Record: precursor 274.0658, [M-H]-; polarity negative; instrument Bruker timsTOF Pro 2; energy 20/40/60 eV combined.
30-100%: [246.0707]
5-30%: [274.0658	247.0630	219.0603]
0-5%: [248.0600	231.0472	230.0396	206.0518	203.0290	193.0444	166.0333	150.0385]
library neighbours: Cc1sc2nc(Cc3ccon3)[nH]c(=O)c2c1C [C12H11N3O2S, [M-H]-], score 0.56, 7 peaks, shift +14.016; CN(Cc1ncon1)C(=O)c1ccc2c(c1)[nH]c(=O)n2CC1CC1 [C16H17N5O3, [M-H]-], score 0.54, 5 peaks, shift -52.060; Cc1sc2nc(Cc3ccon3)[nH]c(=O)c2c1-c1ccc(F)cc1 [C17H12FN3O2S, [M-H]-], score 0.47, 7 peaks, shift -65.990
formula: C13H13N3O2S
precursor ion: C13H12N3O2S-
rdbe: 9
name: 2-[(1,2-oxazol-4-yl)methyl]-5-(propan-2-yl)-3H,4H-thieno[2,3-d]pyrimidin-4-one
smiles: [nH]1c(Cc2cnoc2)nc2scc(C(C)C)c2c1=O
